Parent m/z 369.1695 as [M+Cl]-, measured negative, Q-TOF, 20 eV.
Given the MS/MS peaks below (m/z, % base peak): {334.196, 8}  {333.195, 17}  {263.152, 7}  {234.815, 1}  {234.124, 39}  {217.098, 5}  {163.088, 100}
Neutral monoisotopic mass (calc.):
334.2005
Can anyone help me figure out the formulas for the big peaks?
333.195 C17H25N4O3-; 234.124 C12H16N3O2-; 163.088 C9H11N2O-
What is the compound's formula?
C17H26N4O3
Unsaturation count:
7
Tentative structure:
Cc1cccc(N(CCC(N)=O)CC(=O)NC(=O)NC(C)(C)C)c1
